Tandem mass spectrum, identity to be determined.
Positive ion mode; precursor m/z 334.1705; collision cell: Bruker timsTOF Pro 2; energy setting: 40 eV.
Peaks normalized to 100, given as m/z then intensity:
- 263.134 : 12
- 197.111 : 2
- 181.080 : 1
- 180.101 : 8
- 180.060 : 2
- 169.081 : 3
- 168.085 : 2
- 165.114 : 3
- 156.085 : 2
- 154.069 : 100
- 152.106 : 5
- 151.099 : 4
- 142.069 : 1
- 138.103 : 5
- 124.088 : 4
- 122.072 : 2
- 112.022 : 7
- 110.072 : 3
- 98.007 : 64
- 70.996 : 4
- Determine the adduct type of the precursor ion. [M+H]+
- Neutral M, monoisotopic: 333.1623
- Molecular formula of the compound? C16H23N5OS
- Calculate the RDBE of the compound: 8
- Tentative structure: Cn1cc(N2CCN(Cc3csc(C(C)(C)C)n3)CC2=O)cn1
- Molecule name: 4-[(2-tert-butyl-1,3-thiazol-4-yl)methyl]-1-(1-methyl-1H-pyrazol-4-yl)piperazin-2-one
